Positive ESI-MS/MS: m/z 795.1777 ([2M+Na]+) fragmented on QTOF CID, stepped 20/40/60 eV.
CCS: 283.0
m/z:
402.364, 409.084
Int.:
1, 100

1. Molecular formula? C19H16ClFN4O2
